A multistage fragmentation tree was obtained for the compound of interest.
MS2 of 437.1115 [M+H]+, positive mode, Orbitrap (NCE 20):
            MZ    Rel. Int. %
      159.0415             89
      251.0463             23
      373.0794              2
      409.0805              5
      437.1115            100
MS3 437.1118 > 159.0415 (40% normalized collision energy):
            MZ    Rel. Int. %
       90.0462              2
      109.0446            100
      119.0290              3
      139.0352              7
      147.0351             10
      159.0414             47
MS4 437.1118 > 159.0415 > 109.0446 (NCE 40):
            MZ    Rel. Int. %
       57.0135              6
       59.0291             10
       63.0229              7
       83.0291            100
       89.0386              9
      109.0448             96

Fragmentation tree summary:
C21H17F4N2O4+ -(C13H11FN2O4)-> C8H6F3+ -(CF2)-> C7H6F+
FORMULA	C21H16F4N2O4
SMILES	c1ccc(C(F)(F)F)cc1COc1cc(=O)n(-c2ccc(F)cc2)nc1C(=O)OCC
